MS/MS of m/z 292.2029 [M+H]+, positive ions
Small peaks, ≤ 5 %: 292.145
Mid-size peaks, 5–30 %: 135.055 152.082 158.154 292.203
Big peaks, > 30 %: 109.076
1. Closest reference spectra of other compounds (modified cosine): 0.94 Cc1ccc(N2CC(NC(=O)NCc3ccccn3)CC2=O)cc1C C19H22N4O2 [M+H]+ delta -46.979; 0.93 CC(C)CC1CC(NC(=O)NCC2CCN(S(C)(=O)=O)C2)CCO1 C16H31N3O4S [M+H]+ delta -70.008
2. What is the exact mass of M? 291.1947
3. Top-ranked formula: C16H25N3O2
4. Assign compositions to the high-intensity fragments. 158.154 C9H20NO+; 135.055 C7H7N2O+; 109.076 C6H9N2+
5. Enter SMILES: Cc1cnccc1NC(=O)NC(C)(CO)C1CCCCC1
6. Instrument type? Orbitrap ID-X
7. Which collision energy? NCE 20%
